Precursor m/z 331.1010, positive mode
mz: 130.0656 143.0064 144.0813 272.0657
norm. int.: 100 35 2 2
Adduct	[M+H]+
Formula	C18H16ClFN2O
Fragments	143.0064 C7H5ClF+, 130.0656 C9H8N+
Groups	amide; benzene ring; indole; aryl fluoride; aryl chloride
Smiles	c1(CNC(=O)CCc2ccc3[nH]ccc3c2)ccc(F)c(Cl)c1
Name	N-[(3-CHLORO-4-FLUOROPHENYL)METHYL]-3-(1H-INDOL-5-YL)PROPANAMIDE
Instrument	Orbitrap ID-X
Collision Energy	NCE 60
